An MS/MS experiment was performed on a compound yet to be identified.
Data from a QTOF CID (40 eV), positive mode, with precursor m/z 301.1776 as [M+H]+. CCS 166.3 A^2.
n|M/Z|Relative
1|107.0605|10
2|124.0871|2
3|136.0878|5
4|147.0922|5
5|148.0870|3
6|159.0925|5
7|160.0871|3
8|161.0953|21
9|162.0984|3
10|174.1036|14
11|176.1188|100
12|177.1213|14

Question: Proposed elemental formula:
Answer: C15H20N6O
Question: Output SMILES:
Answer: CC(=O)Nc1ccn(C2CCN(c3ncc(C)c(C)n3)C2)n1
